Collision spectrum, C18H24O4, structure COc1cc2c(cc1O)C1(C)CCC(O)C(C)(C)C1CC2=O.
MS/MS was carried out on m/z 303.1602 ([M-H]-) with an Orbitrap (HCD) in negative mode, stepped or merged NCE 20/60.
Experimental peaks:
189.0916 Th / 4; 201.0551 Th / 3; 202.0627 Th / 3; 215.0708 Th / 3; 245.1174 Th / 11; 260.1406 Th / 8; 271.1328 Th / 6; 273.1122 Th / 21; 288.1355 Th / 25; 303.1585 Th / 100
